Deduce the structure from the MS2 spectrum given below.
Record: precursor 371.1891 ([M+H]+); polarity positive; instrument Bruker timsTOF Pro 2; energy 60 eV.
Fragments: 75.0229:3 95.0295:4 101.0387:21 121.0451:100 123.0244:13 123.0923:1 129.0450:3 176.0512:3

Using [M+H]+, the arithmetic 371.1891 - 1.0073 gives 370.1818 Da for M.
Of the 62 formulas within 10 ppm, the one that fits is C20H23FN4O2 (+3.6 ppm, RDBE 11).
Fragment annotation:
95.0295 C6H4F+, loss of C14H20N4O2
75.0229 C6H3+, loss of C14H21FN4O2
Everything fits Cc1nn(Cc2ncc(-c3ccc(F)cc3)o2)c(C)c1C1COCCN1C, a C20H23FN4O2 molecule.
